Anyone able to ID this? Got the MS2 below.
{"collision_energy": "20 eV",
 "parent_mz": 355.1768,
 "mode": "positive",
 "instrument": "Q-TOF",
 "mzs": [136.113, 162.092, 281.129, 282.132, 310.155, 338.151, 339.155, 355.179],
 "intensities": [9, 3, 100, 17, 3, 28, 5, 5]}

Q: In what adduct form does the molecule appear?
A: [M+H]+
Q: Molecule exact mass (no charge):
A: 354.1692
Q: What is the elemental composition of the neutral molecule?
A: C19H22N4O3
Q: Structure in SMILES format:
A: Cc1cc(C(=O)Nc2cccc(C(=O)NCC(N)=O)c2)c(C)n1C1CC1
Q: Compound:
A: N-{3-[(carbamoylmethyl)carbamoyl]phenyl}-1-cyclopropyl-2,5-dimethyl-1H-pyrrole-3-carboxamide
